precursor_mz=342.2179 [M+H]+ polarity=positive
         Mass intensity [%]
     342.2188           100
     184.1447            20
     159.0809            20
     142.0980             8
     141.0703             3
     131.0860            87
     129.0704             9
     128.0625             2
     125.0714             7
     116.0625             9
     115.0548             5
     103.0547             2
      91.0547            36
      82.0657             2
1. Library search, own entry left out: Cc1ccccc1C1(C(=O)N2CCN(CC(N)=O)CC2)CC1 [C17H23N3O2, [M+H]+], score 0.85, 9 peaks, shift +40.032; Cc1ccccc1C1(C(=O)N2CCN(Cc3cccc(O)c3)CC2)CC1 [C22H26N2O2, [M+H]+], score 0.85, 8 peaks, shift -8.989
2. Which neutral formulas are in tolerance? C20H27N3O2 (+0.9 ppm), C18H32NO3P (-4.0 ppm), C15H27F4N3O (+4.7 ppm), C12H32ClN7S (-6.5 ppm), C18H26F3N3 (+8.0 ppm); 28 CHNOPSFCl formulas within 10 ppm
3. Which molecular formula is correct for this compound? C20H27N3O2
4. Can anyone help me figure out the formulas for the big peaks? 184.1447 C9H18N3O+, 159.0809 C11H11O+, 142.0980 C6H12N3O+, 131.0860 C10H11+, 129.0704 C10H9+, 125.0714 C6H9N2O+, 116.0625 C9H8+, 91.0547 C7H7+
5. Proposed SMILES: CC(C)N1C(=O)NC2CN(C(=O)c3ccccc3C3(C)CC3)CCC21
6. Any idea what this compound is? (3aR,7aS)-5-[2-(1-methylcyclopropyl)benzoyl]-1-(propan-2-yl)-octahydro-1H-imidazo[4,5-c]pyridin-2-one
7. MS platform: Bruker timsTOF Pro 2
8. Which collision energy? stepped 20/40/60 eV
9. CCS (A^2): 179.2
